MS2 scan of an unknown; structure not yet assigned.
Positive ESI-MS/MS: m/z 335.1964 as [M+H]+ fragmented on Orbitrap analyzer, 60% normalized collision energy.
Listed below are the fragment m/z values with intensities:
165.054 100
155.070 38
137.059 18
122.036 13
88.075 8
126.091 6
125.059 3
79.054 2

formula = C18H26N2O4
smiles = O(C)c1cc(OC)cc(C(=O)NCC2(N3CCOCC3)CCC2)c1
